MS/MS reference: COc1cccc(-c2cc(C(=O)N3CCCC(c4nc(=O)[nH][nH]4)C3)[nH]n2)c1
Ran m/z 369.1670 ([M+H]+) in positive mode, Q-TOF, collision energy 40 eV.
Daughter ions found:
Strong: 201.0665 [C11H9N2O2+] | Medium: 140.0827 [C6H10N3O+], 145.0657, 169.1088 [C7H13N4O+] | Weak: 146.0623
CCS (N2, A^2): 194.6
